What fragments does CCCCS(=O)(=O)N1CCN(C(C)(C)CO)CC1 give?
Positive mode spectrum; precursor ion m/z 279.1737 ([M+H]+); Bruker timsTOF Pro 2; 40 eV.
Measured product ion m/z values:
73.0650 5 C4H9O+
85.0763 100 C4H9N2+
86.0839 44 C4H10N2+
87.0920 34 C4H11N2+
100.1123 3 C6H14N+
127.1242 4 C7H15N2+
143.1546 3 C8H19N2+
207.1171 20 C8H19N2O2S+
CCS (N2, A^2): 165.7
